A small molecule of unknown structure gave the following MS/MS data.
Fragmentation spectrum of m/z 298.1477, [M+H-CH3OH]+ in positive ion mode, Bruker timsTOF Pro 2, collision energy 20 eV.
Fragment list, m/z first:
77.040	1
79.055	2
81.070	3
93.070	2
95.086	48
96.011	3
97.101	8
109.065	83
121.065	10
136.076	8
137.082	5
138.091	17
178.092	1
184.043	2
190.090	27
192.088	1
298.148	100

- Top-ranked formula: C16H27NO4S
- Which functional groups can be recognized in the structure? ester, methoxy, sulfonamide, piperidine
- Canonical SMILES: COC(=O)C1CC12CCN(S(=O)(=O)CCC1CCCC1)CC2
